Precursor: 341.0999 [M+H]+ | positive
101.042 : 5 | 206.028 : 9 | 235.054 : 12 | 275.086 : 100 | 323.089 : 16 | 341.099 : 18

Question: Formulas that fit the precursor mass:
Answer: C12H21FN2O4S2 (-0.2 ppm), C14H20Cl2F2N2O (+1.6 ppm), C15H17F5OS (+1.8 ppm), C15H20N2O3S2 (+3.2 ppm), C12H13F5N4O2 (-9.5 ppm); 92 CHNOPSFCl formulas within 10 ppm
Question: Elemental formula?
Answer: C15H20N2O3S2
Question: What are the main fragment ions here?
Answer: 323.089 C15H19N2O2S2+, 275.086 C14H15N2O2S+, 235.054 C11H11N2O2S+, 206.028 C10H8NO2S+, 101.042 C5H9S+
Question: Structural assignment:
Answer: CSCC(C)(O)CNS(=O)(=O)c1cccc2cc(C)cnc12
Question: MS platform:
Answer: Bruker timsTOF Pro 2
Question: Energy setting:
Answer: 20 eV
Question: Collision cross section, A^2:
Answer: 174.1
